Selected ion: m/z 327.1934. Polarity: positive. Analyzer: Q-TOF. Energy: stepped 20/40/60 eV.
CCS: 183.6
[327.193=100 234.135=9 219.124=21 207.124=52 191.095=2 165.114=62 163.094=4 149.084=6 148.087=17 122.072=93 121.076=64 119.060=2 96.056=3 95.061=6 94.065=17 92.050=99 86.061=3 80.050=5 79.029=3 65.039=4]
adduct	[M+H]+
formula	C17H22N6O
fragments	219.124 C11H15N4O+; 207.124 C10H15N4O+; 165.114 C8H13N4+; 148.087 C8H10N3+; 122.072 C6H8N3+; 121.076 C7H9N2+; 94.065 C6H8N+; 92.050 C6H6N+
smiles	O=C(CCNCc1cccnc1)N1CCN(c2ncccn2)CC1
